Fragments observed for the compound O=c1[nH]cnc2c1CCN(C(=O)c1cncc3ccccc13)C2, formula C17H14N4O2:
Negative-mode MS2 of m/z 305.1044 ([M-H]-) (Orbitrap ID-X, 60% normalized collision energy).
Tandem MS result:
41.9980:999 67.0183:42 90.0344:239 91.0296:93 105.0452:203 121.0401:867 128.0500:252 133.0277:63 133.0401:242 134.0354:124 148.0509:258 149.0349:249 160.0147:41 161.0224:186 176.0459:305 232.0871:101
